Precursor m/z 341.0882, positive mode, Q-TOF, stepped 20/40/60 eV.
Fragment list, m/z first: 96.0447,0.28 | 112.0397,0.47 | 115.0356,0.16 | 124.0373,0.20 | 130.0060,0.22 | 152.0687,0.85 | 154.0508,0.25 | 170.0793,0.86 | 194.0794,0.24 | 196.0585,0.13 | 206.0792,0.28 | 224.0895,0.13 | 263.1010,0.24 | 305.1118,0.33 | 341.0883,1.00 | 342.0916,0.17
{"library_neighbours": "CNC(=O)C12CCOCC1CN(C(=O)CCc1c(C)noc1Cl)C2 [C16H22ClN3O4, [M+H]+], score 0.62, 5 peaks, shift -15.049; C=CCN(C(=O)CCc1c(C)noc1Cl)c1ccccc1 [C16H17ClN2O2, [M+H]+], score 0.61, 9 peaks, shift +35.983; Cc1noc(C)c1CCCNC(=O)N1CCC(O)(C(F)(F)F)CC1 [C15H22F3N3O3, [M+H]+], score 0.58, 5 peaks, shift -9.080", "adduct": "[M+H]+", "formula": "C13H16ClF3N2O3", "fragments": "305.1118 C13H16F3N2O3+, 170.0793 C6H11F3NO+, 152.0687 C6H9F3N+", "smiles": "n1oc(Cl)c(CCC(=O)N2CCCC(O)(C(F)(F)F)C2)c1C"}
